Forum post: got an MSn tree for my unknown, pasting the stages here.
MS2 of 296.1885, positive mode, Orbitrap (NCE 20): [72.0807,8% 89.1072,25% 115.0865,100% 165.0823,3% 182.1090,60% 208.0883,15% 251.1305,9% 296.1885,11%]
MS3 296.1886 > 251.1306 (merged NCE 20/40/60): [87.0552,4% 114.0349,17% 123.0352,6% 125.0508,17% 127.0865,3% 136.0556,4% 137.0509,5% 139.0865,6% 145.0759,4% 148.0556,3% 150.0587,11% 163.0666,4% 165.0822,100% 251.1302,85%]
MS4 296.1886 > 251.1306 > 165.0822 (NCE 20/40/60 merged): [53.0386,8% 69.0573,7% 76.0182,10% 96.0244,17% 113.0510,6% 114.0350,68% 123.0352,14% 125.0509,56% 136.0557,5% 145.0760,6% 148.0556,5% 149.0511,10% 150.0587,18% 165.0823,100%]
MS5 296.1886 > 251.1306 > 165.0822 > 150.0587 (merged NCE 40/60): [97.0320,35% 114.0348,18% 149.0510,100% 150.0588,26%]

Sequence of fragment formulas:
C14H23FN5O+ -(C2H7N)-> C12H16FN4O+ -(C3H6N2O)-> C9H10FN2+ -(CH3)-> C8H7FN2+
{"adduct": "[M+H]+", "formula": "C14H22FN5O", "smiles": "C(=O)(NCCN(C)C)NC1CCN(c2ncccc2F)C1"}
